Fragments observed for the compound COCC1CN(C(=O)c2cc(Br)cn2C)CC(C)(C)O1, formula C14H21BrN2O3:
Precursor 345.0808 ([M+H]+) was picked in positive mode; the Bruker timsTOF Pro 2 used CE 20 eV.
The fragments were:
mz = 71.0498, rel = 2, annotation = C4H7O+ / mz = 84.0813, rel = 5, annotation = C5H10N+ / mz = 110.0970, rel = 3, annotation = C7H12N+ / mz = 116.0713, rel = 10, annotation = C5H10NO2+ / mz = 142.1230, rel = 7, annotation = C8H16NO+ / mz = 185.9551, rel = 100, annotation = C6H5BrNO+ / mz = 186.1123, rel = 6, annotation = C9H16NO3+ / mz = 214.0229, rel = 6 / mz = 274.0080, rel = 17, annotation = C10H13BrNO3+ / mz = 313.0552, rel = 12, annotation = C13H18BrN2O2+ / mz = 327.0713, rel = 11, annotation = C14H20BrN2O2+ / mz = 345.0813, rel = 100, annotation = C14H22BrN2O3+
